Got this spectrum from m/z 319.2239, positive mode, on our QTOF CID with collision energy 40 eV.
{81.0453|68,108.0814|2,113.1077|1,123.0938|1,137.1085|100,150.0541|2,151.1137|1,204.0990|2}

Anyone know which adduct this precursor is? [M+H]+
Possible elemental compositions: C16H26N6O (-0.6 ppm), C16H34N2S2 (+0.9 ppm), C21H28F2 (+2.3 ppm), C13H27FN6O2 (-4.2 ppm), C16H31FN2OS (+7.9 ppm); 13 CHNOPSFCl formulas within 10 ppm
What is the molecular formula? C16H26N6O
What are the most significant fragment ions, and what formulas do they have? 137.1085 C8H13N2+; 81.0453 C4H5N2+
What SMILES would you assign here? COC1CC(c2nncn2C)N(Cc2cnn(CC(C)C)c2)C1
